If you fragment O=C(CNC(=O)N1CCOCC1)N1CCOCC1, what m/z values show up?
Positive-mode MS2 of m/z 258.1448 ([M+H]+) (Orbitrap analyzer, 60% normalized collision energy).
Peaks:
m/e | 114.0547 | 70.0284 | 88.0754 | 56.0128 | 70.0648 | 42.0337 | 100.0754 | 171.0765
Rel. Int. | 100 | 69 | 66 | 22 | 14 | 14 | 11 | 9
label | C5H8NO2+ | C3H4NO+ | C4H10NO+ | C2H2NO+ | C4H8N+ | C2H4N+ | C5H10NO+ | C7H11N2O3+
